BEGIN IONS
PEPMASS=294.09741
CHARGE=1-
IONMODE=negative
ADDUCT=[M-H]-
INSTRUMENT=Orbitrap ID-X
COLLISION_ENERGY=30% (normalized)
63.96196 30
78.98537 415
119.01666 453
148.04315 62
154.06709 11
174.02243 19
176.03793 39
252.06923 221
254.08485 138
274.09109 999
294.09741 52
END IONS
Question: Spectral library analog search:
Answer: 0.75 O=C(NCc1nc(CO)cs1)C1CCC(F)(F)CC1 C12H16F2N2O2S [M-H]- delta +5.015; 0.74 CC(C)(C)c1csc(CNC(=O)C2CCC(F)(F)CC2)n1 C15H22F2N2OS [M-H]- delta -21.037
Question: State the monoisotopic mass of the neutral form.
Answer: 295.1054
Question: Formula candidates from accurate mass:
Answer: C9H18ClN5O4 (-0.2 ppm), C8H18N5O5P (+0.4 ppm), C8H18FN7S2 (-0.8 ppm), C15H18FNO2S (+1.6 ppm), C12H19F2NO3S (-2.3 ppm); 11 CHNOPSFCl formulas within 5 ppm
Question: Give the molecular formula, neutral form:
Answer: C12H19F2NO3S
Question: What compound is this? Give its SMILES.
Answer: CS(=O)(=O)C1(CNC(=O)C2CCCC(F)(F)C2)CC1
